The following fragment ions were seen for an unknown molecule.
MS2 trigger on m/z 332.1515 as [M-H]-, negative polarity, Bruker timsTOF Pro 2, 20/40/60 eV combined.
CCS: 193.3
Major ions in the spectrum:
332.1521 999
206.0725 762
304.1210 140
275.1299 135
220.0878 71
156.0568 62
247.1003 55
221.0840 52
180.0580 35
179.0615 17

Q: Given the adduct [M-H]-, what is the neutral mass? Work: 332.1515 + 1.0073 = 333.1588 Da.
At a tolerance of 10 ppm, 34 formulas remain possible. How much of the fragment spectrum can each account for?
C19H19N5O -0.6 ppm, 100%
C11H23N7O3S +1.4 ppm, 93%
C19H24FNOS +7.5 ppm, 95%
The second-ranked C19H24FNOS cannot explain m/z 179.0615, whereas C19H19N5O assigns it as C12H7N2-.
Result: C19H19N5O explains the most MS/MS signal at -0.6 ppm, RDBE 13.
Here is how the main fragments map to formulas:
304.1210 C17H14N5O-, loss of ethylene (C2H4)
275.1299 C17H15N4-, loss of C2H3NO
247.1003 C15H11N4-, loss of C4H7NO
221.0840 C13H9N4-, loss of C6H9NO
220.0878 C14H10N3-, loss of C5H8N2O
206.0725 C13H8N3-, loss of C6H10N2O
Our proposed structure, CNC(=O)C1CCCN1c1cc(C)c(C#N)c2nc3ccccc3n12, matches the formula C19H19N5O.
